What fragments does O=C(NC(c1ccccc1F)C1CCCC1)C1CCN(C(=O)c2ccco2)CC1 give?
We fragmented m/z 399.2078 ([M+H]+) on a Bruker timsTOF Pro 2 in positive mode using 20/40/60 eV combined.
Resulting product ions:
Dominant [> 30 %]: [109.045 223.108]
Intermediate [5–30 %]: [177.108 95.013 399.208 178.086 135.061 206.082 81.070]
CCS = 195.1
